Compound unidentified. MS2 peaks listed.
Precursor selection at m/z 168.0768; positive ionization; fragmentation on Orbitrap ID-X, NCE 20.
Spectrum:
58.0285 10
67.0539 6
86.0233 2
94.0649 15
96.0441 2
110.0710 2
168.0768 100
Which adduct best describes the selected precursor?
[M+H]+
Neutral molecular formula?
C7H9N3O2
Detected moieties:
carboxylic acid
Structure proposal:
O=C(O)Cn1cc(C2CC2)nn1
